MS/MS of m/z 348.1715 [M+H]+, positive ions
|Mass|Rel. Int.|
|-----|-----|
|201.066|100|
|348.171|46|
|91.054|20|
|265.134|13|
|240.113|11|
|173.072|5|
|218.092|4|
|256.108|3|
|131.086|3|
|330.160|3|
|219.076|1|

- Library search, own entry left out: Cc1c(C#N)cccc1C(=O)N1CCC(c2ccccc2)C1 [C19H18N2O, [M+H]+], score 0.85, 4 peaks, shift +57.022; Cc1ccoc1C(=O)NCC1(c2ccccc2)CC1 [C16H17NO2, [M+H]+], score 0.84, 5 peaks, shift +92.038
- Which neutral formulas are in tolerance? C21H21N3O2 (+2.4 ppm), C11H19F2N9O2 (+3.6 ppm), C13H26ClN7S (-4.8 ppm); 52 CHNOPSFCl formulas within 10 ppm
- Molecular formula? C21H21N3O2
- Diagnostic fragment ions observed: 91.054 = benzyl/tropylium
- Annotation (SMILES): CCn1nc(C(=O)N(Cc2ccccc2)C2CC2)c(=O)c2ccccc21
- Which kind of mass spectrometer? Bruker timsTOF Pro 2
- Which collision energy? 20 eV
- CCS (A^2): 179.5
